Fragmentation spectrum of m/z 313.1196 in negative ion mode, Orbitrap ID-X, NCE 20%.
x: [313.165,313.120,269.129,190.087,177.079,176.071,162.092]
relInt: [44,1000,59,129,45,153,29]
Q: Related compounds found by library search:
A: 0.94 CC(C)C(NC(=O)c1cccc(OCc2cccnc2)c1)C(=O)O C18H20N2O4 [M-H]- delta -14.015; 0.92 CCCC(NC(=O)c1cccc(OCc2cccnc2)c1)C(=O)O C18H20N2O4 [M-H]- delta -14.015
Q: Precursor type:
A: [M-H]-
Q: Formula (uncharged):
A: C17H18N2O4
Q: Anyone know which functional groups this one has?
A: carboxylic acid; amide; benzene ring; pyridine
Q: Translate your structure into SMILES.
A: CC(C)(NC(=O)c1cccc(OCc2cccnc2)c1)C(=O)O
